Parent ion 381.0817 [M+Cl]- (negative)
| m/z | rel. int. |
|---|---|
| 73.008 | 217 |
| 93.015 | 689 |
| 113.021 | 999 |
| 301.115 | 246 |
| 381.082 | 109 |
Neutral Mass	346.1129
Formula	C18H16F2N2O3
Fragments	301.115 C17H15F2N2O-; 113.021 C6H3F2-; 93.015 C6H2F-; 73.008 C6H-
Rdbe	11
Smiles	Cc1ccc(N2CC(CNC(=O)c3c(F)cccc3F)OC2=O)cc1
Instrument	Orbitrap ID-X, MSn scans merged into one pseudo-MS2
Collision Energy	merged NCE 15/20/40/60
